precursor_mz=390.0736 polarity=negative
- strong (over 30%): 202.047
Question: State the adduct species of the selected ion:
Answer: [M-H]-
Question: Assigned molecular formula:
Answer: C18H15F2N3O3S
Question: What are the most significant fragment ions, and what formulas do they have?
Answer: 202.047 C12H6F2N-
Question: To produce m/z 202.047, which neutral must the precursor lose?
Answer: C6H8N2O3S
Question: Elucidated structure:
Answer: Cn1cc(S(=O)(=O)Nc2ccc(F)cc2-c2ccc(F)cc2)cc1C(N)=O
Question: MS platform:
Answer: Bruker timsTOF Pro 2
Question: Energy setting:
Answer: 60 eV
Question: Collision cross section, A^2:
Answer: 183.4
